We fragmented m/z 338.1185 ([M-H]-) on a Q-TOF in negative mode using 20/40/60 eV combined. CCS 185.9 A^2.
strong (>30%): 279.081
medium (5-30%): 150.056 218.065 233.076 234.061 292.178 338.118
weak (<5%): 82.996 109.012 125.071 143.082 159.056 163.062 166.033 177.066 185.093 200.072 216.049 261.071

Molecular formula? C15H21N3O4S
Functional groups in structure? amide; alcohol; piperidine; thiophene
Deduced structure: C(CC(=O)N1CCCC(O)(C(N)=O)C1)(NC(C)=O)c1cccs1
